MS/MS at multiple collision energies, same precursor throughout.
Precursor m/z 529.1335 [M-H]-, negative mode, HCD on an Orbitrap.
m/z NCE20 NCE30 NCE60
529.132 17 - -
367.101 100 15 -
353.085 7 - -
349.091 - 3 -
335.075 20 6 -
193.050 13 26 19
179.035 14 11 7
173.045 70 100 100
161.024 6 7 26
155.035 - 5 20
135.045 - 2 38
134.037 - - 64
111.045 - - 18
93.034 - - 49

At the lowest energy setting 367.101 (C17H19O9-) is the base peak; at the highest, 173.045 (C7H9O5-) is.
- Give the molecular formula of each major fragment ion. 367.101 C17H19O9-, 335.075 C16H15O8-, 193.050 C10H9O4-, 179.035 C9H7O4-, 173.045 C7H9O5-, 161.024 C9H5O3-, 155.035 C7H7O4-, 135.045 C8H7O2-
- Which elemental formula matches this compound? C26H26O12
- Deduced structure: C(=O)(C=Cc1ccc(OC)c(O)c1)OC1C(O)CC(O)(C(=O)O)CC1OC(=O)C=Cc1ccc(O)c(O)c1
